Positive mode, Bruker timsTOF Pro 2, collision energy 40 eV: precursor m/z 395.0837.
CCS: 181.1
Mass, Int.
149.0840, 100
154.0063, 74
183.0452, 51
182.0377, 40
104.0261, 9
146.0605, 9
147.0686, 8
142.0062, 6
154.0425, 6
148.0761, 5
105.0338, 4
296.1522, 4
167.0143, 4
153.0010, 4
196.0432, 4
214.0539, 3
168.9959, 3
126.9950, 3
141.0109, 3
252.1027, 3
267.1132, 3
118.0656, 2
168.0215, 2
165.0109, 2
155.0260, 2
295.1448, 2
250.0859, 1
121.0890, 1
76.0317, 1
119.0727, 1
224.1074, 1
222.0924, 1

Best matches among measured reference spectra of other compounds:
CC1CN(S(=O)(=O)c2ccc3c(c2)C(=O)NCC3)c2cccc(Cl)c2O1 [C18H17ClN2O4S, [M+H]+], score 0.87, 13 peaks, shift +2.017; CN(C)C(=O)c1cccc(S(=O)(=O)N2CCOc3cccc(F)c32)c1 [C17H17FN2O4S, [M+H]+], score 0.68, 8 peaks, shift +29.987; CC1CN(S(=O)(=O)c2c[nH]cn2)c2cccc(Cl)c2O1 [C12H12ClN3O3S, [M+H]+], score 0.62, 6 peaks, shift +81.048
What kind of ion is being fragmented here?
[M+H]+
Neutral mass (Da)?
394.0754
Neutral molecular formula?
C18H19ClN2O4S
Are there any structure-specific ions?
105.0338 = benzoyl
Please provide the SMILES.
CC1CN(S(=O)(=O)c2cccc(C(=O)N(C)C)c2)c2cccc(Cl)c2O1
